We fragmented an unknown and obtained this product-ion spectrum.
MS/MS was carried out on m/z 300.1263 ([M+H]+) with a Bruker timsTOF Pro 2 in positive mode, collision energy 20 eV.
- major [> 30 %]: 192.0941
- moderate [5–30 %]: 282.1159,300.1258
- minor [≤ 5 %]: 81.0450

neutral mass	299.1182
precursor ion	C15H15FN5O+
fragments	282.1159 C15H13FN5+; 192.0941 C10H11FN3+; 81.0450 C4H5N2+
neutral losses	H2O (water) to 282.1159
formula	C15H14FN5O
rdbe	11
groups	amide; benzene ring; pyrazole; aryl fluoride
smiles	c1cc(CC(=O)Nc2cc(C)n(-c3cccc(F)c3)n2)[nH]n1
